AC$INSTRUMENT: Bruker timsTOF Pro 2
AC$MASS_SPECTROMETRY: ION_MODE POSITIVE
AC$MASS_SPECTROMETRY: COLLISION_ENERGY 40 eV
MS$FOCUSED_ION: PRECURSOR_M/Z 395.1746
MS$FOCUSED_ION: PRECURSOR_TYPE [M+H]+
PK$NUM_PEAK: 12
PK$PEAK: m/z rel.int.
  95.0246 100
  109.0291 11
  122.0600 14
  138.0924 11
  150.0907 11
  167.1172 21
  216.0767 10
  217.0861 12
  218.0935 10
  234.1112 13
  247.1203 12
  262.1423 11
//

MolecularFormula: C18H26N4O4S. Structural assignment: CN(C)C(=O)C1CCS(=O)(=O)C12CN(C(=O)c1ccnn1C1CCCC1)C2.
